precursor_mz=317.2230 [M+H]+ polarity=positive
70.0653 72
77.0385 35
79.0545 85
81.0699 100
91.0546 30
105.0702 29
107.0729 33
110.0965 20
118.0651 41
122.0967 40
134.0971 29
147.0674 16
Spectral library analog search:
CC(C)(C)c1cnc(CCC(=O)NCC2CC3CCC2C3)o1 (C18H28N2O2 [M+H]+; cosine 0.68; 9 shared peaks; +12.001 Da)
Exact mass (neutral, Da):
316.2151
Which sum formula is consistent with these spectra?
C19H28N2O2
Are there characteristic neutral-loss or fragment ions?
77.0385 = phenyl
Structural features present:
amide, alcohol, tertiary amine, benzene ring
Structure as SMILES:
Cc1cc(C)ccc1NC(=O)CN(C1CC1)C1CCCCC1O
MS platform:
Bruker timsTOF Pro 2
CE:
60 eV
CCS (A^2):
179.5
